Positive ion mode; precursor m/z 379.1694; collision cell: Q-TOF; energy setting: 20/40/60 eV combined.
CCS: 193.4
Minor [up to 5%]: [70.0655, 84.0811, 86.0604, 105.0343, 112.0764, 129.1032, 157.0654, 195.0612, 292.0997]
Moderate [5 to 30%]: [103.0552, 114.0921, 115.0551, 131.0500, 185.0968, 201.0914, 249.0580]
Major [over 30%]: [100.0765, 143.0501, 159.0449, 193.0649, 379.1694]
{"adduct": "[M+H]+", "formula": "C19H26N2O4S", "smiles": "CCCOc1ccc(S(=O)(=O)NCCN2CCOCC2)c2ccccc12", "name": "N-[2-(morpholin-4-yl)ethyl]-4-propoxynaphthalene-1-sulfonamide"}
